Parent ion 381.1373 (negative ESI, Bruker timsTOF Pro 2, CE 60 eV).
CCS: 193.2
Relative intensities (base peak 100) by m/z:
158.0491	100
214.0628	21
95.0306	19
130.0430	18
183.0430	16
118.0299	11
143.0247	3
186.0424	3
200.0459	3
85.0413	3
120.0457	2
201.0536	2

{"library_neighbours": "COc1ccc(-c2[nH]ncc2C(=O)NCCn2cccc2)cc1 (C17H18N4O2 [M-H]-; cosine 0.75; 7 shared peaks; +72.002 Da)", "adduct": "[M-H]-", "formula": "C20H19FN4O3", "fragments": "200.0459 C10H6N3O2-; 186.0424 C10H6N2O2-; 158.0491 C9H6N2O-; 118.0299 C7H4NO-; 95.0306 C6H4F-; 85.0413 C3H5N2O-", "rdbe": "13", "smiles": "COc1ccc(-c2n[nH]cc2C(=O)NCCNC(=O)c2ccc(F)cc2)cc1"}
